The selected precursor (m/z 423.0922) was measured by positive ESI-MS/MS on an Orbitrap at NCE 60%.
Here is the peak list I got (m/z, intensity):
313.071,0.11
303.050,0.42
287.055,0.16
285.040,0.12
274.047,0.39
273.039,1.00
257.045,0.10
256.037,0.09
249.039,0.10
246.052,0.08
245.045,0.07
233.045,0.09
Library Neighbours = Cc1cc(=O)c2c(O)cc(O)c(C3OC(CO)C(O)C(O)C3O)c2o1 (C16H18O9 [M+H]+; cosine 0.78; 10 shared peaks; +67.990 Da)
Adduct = [M+H]+
Candidate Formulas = C19H18O11 (0.0 ppm), C14H22Cl2F6O3 (-0.2 ppm), C14H21F3O9S (-2.2 ppm), C16H19FO12 (-2.7 ppm), C16H24ClN2O5PS (+4.1 ppm); 136 CHNOPSFCl formulas within 5 ppm
Formula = C19H18O11
Fragments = 303.050 C15H11O7+; 287.055 C15H11O6+; 285.040 C15H9O6+; 274.047 C14H10O6+; 273.039 C14H9O6+; 257.045 C14H9O5+; 256.037 C14H8O5+; 233.045 C12H9O5+
Name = Isomangiferin
Smiles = O=c1c2cc(O)c(O)cc2oc2c(C3OC(CO)C(O)C(O)C3O)c(O)cc(O)c12
